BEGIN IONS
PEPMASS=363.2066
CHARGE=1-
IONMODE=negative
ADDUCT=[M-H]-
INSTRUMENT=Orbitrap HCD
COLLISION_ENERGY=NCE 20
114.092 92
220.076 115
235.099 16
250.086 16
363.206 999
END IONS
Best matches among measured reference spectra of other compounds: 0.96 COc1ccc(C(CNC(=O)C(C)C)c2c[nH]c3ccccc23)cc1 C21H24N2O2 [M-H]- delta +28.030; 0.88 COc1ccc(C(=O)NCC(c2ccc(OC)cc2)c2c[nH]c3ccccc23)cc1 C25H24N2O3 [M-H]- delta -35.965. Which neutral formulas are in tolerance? C20H32ClF3 (-1.6 ppm), C16H33FN4S2 (+2.2 ppm), C16H33N2O5P (+3.2 ppm), C23H28N2O2 (-3.3 ppm), C14H30FN6O2P (-3.6 ppm); 17 CHNOPSFCl formulas within 5 ppm. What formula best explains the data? C23H28N2O2. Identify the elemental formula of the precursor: C23H27N2O2-. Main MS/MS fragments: 220.076 C15H10NO-, 114.092 C6H12NO-. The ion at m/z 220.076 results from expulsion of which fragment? C8H17NO. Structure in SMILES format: CCC(CC)C(=O)NCC(c1ccc(OC)cc1)c1c[nH]c2ccccc12.
